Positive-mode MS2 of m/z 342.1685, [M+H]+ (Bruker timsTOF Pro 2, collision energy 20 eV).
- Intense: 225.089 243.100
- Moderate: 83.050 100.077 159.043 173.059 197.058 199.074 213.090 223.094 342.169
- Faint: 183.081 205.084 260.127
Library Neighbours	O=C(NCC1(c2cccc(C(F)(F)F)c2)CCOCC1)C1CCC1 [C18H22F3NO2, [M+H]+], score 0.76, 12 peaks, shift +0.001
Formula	C18H22F3NO2
Groups	amide; benzene ring; trifluoromethyl
Name	2-methyl-N-[(oxan-4-yl)[3-(trifluoromethyl)phenyl]methyl]cyclopropane-1-carboxamide
Smiles	CC1CC1C(=O)NC(c1cccc(C(F)(F)F)c1)C1CCOCC1
